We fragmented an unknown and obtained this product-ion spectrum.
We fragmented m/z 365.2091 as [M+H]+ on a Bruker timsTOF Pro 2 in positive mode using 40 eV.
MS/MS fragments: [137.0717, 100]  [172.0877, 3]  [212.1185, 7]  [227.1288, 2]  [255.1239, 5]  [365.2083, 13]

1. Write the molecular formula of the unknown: C20H24N6O
2. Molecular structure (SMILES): CCc1cc(C(=O)N2CCC(c3cc(-c4ccncc4)[nH]n3)CC2)n(C)n1
3. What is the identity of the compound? 4-{3-[1-(3-ethyl-1-methyl-1H-pyrazole-5-carbonyl)piperidin-4-yl]-1H-pyrazol-5-yl}pyridine
